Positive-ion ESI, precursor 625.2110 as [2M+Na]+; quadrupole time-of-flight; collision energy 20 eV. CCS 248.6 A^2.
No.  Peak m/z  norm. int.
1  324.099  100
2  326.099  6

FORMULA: C12H19N3O4S
